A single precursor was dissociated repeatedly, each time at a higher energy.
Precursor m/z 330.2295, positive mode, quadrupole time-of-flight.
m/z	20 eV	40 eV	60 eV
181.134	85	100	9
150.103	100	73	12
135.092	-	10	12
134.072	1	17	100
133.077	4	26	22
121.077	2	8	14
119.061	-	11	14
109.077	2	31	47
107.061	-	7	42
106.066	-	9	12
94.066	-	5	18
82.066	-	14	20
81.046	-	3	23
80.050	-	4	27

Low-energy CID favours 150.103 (C8H12N3+), whereas high-energy CID favours 134.072 (C7H8N3+).
1. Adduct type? [M+H]+
2. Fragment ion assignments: 181.134 C10H17N2O+, 150.103 C8H12N3+, 135.092 C8H11N2+, 134.072 C7H8N3+, 133.077 C8H9N2+, 121.077 C7H9N2+, 119.061 C7H7N2+, 109.077 C6H9N2+
3. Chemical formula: C18H27N5O
4. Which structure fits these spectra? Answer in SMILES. CCn1cc(C2OCCCC2CNc2cn(C)nc2C2CC2)cn1
